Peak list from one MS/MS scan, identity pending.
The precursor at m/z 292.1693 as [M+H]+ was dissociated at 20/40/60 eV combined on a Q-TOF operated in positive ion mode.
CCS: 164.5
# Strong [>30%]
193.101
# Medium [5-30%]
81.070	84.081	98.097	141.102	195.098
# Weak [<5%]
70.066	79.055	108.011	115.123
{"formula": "C12H25N3O3S", "smiles": "CCC(C)NC(=O)N1CCCCC1CNS(C)(=O)=O"}
